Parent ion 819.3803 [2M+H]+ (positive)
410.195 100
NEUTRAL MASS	409.1862
FORMULA	C20H23N7O3
INSTRUMENT	Bruker timsTOF Pro 2
COLLISION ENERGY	20 eV
CCS	271.3
